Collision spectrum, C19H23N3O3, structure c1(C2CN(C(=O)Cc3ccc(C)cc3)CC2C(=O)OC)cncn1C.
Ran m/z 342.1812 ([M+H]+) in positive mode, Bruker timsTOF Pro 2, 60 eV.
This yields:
167.0827 100 C8H11N2O2+
105.0708 79 C8H9+
135.0561 39 C7H7N2O+
107.0613 22 C6H7N2+
109.0768 19 C6H9N2+
121.0769 16 C7H9N2+
95.0612 13 C5H7N2+
77.0400 12 C6H5+
79.0553 10 C6H7+
181.0984 10 C9H13N2O2+
103.0552 8 C8H7+
149.0715 7 C8H9N2O+
96.0689 5 C5H8N2+
122.0848 5 C7H10N2+
94.0662 5 C6H8N+
133.0763 4 C8H9N2+
